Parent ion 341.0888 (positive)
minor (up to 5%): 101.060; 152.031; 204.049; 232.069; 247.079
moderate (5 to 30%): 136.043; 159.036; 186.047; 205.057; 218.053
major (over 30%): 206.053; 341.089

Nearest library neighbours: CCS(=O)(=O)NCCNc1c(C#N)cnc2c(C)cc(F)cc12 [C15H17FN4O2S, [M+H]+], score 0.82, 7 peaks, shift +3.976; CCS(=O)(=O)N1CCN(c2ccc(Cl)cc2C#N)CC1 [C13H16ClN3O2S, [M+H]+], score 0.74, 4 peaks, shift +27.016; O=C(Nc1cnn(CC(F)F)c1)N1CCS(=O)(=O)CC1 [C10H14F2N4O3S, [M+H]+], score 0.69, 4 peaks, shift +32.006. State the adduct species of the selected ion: [M+H]+. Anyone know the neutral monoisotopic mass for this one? 340.0806. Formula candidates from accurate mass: C12H8F4N8 (+2.1 ppm), C12H17FO10 (+2.8 ppm), C14H14F2N4O2S (+2.9 ppm), C16H15ClF2N2O2 (+7.4 ppm), C9H17FN6O3S2 (+8.1 ppm); 100 CHNOPSFCl formulas within 10 ppm. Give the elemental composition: C14H14F2N4O2S. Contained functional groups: nitrile, sulfonamide, benzene ring, pyridine, aryl fluoride. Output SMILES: CCS(=O)(=O)NCCNc1c(C#N)cnc2c(F)cc(F)cc12. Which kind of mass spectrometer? Bruker timsTOF Pro 2. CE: 20/40/60 eV combined. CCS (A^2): 172.8.
